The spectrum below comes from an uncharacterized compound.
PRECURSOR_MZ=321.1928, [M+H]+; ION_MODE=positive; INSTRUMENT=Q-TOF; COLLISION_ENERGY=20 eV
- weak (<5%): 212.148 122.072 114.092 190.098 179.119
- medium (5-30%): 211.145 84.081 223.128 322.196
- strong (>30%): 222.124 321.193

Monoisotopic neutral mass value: 320.1848. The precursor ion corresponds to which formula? C16H25N4O3+. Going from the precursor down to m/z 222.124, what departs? C5H9NO. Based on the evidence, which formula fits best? C16H24N4O3. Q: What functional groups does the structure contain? amide; methoxy; tertiary amine; pyrrolidine. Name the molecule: 5-cyclopropyl-3-{[(2S,4S)-4-methoxy-2-(pyrrolidine-1-carbonyl)pyrrolidin-1-yl]methyl}-1,2,4-oxadiazole. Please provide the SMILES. COC1CC(C(=O)N2CCCC2)N(Cc2noc(C3CC3)n2)C1.
